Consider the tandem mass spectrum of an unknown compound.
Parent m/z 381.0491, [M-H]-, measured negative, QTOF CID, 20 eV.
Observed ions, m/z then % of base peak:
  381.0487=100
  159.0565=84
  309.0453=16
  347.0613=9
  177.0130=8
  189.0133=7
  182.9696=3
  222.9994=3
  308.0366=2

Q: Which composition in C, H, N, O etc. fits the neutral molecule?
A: C18H14N4O2S2
Q: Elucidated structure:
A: C=CCn1c(SCc2nc3ccccc3c(=O)[nH]2)nc2ccsc2c1=O
